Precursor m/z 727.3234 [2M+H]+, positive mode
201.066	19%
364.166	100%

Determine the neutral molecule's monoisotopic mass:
363.1583
Suggest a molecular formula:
C21H21N3O3
SMILES:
O=C(c1ccc2c(c1)[nH]c(=O)n2C1CC1)N1CC(COc2ccccc2)C1
Chemical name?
1-cyclopropyl-5-[3-(phenoxymethyl)azetidine-1-carbonyl]-2,3-dihydro-1H-1,3-benzodiazol-2-one
MS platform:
Bruker timsTOF Pro 2
Energy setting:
40 eV
CCS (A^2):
271.0
